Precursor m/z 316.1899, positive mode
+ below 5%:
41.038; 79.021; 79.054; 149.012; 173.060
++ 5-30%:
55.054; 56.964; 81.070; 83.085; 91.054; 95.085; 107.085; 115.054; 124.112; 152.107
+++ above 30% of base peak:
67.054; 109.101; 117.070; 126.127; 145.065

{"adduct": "[M+H]+", "formula": "C19H25NO3", "fragments": "145.065 C10H9O+, 126.127 C8H16N+, 117.070 C9H9+, 109.101 C8H13+, 95.085 C7H11+, 91.054 C7H7+, 81.070 C6H9+, 67.054 C5H7+", "name": "Mitiglinide", "smiles": "O=C(O)C(CC(=O)N1CC2CCCCC2C1)Cc1ccccc1", "instrument": "Orbitrap ID-X", "collision_energy": "60% (normalized)"}
